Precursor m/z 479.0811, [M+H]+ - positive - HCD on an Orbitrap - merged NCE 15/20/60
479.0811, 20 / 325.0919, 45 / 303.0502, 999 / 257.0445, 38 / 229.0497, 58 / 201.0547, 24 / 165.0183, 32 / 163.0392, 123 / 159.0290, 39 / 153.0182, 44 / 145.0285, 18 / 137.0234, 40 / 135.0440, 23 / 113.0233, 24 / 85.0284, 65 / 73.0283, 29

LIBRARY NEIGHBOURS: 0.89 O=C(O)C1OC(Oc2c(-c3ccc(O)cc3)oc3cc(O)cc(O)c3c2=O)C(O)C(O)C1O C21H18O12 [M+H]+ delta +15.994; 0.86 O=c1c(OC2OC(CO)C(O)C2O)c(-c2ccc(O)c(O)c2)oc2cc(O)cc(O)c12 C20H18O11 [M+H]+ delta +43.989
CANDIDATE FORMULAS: C21H12ClF5N6 (+1.3 ppm), C21H18O13 (-1.9 ppm), C15H14ClF3N8O5 (+2.2 ppm); 254 CHNOPSFCl formulas within 5 ppm
FORMULA: C21H18O13
FRAGMENTS: 303.0502 C15H11O7+; 257.0445 C14H9O5+; 165.0183 C8H5O4+; 163.0392 C9H7O3+; 159.0290 C6H7O5+; 153.0182 C7H5O4+; 85.0284 C4H5O2+
NEUTRAL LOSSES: C6H8O6 (an anhydro-hexuronic acid) to 303.0502
CLASS: Flavonoid glycosides
SMILES: C1(C(=O)O)OC(Oc2c(-c3ccc(O)c(O)c3)oc3cc(O)cc(O)c3c2=O)C(O)C(O)C1O
NAME: quercetin 3-O-glucuronide
REPORTED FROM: Vitis vinifera, Betula pendula and 70 more
